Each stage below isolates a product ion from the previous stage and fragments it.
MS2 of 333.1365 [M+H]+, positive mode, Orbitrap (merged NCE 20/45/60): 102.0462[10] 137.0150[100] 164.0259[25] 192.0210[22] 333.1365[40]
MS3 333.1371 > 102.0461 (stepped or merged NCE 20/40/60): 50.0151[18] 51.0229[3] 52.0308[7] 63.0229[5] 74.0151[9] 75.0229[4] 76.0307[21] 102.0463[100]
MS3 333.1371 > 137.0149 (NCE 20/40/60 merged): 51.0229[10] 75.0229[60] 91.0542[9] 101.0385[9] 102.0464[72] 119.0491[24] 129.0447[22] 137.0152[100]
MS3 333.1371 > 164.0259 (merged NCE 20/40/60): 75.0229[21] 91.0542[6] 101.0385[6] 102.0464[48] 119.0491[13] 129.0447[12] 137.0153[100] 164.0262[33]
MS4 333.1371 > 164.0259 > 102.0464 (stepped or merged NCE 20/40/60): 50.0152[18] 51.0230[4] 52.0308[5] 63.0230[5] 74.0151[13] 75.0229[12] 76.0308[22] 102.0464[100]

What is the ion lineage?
C18H22ClN2O2+ -(C9H15NO2)-> C9H7ClN+
Q: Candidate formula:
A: C18H21ClN2O2
Q: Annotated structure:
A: Clc1ccc(-c2nc(CN3CCOC4CCCCC43)co2)cc1
